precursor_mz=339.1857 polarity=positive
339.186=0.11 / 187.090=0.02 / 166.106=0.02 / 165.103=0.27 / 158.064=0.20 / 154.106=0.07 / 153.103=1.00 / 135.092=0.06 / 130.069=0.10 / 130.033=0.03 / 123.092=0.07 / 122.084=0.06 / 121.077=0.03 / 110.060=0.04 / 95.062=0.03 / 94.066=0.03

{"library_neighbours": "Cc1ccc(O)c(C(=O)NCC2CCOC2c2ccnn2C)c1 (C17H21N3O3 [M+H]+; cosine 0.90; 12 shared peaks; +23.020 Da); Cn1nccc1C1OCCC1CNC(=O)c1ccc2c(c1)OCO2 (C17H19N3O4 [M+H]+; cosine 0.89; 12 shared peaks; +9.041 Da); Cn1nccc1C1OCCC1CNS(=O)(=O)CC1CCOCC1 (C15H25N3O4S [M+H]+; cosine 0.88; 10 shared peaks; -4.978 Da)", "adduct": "[M+H]+", "candidate_formulas": "C9H26N10S2 (+0.3 ppm), C16H26N4O2S (+2.3 ppm), C9H23FN10OS (+6.9 ppm), C15H25F3N2O3 (-9.8 ppm); 36 CHNOPSFCl formulas within 10 ppm", "formula": "C16H26N4O2S", "smiles": "CSC1CCN(C(=O)NCC2CCOC2c2ccnn2C)CC1", "instrument": "Bruker timsTOF Pro 2", "collision_energy": "20/40/60 eV combined", "ccs": "173.6"}
